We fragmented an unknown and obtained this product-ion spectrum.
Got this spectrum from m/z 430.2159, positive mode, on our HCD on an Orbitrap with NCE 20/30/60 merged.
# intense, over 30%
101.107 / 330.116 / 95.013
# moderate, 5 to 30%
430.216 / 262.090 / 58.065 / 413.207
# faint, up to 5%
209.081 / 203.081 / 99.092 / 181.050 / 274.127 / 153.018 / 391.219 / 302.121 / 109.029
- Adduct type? [M+H]+
- What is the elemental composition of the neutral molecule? C23H31N3O3S
- Give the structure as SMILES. CN1CCN(C(=O)c2c(NC(=O)c3ccco3)sc3c2CCC(C(C)(C)C)C3)CC1
